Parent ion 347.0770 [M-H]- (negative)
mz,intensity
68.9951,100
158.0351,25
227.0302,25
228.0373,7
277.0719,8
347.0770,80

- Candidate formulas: C10H19ClF2N4O3S (+2.4 ppm), C16H11F3N4O2 (+2.5 ppm), C12H25ClO5S2 (+3.1 ppm), C14H17FO9 (-4.0 ppm), C16H20ClF2O2P (-4.2 ppm); 58 CHNOPSFCl formulas within 5 ppm
- What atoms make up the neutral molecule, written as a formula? C16H11F3N4O2
- Can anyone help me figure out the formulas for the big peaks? 277.0719 C15H9N4O2-; 68.9951 CF3-
- What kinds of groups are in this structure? amide; benzene ring; pyridine; trifluoromethyl
- Report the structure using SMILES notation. o1nc(-c2ccc(C)nc2)nc1-c1ccccc1NC(=O)C(F)(F)F
- MS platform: Orbitrap ID-X
- Which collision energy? NCE 20/30/60 merged
